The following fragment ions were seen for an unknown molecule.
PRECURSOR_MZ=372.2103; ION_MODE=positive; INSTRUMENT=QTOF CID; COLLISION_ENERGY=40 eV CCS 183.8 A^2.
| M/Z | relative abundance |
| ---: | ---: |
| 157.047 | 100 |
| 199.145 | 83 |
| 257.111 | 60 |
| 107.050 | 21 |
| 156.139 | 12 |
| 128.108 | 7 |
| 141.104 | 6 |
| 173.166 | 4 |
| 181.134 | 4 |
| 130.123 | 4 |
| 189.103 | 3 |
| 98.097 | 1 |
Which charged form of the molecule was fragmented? [M+H]+. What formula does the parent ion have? C18H28F2N3O3+. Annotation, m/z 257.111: C12H15F2N2O2+. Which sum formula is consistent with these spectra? C18H27F2N3O3. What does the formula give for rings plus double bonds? 6. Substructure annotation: tertiary amine; urea; benzene ring; morpholine. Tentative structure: CC1CN(CCCNC(=O)NCc2ccc(OC(F)F)cc2)CC(C)O1.
